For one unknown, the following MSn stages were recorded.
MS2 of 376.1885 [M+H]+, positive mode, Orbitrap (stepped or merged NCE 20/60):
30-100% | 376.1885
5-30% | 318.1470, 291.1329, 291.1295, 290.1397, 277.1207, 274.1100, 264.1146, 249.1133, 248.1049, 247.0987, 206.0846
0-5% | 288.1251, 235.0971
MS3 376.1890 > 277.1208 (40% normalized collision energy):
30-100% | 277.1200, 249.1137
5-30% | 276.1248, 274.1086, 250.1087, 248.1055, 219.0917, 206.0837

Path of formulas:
C20H22N7O+ -(C5H9NO)-> C15H13N6+
- Chemical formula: C20H21N7O
- Proposed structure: c12ccnc(-c3ccn[nH]3)c1nc(N1CCOCC1C)cc2-c1ccnn1C
